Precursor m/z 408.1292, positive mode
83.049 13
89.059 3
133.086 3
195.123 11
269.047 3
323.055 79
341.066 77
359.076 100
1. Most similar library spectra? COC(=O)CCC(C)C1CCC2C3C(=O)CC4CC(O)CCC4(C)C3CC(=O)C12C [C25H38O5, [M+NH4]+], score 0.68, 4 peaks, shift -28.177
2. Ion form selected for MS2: [M+NH4]+
3. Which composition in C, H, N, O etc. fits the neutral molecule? C19H18O9
4. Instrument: Orbitrap ID-X
5. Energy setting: 20% (normalized)
